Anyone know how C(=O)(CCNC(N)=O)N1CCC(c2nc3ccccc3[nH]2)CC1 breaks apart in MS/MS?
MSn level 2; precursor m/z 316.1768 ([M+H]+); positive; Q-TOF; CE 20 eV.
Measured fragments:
256.1445 | 100 = C15H18N3O+; 299.1506 | 77 = C16H19N4O2+; 273.1709 | 70 = C15H21N4O+; 316.1769 | 34 = C16H22N5O2+; 202.1345 | 12 = C12H16N3+
CCS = 170.7
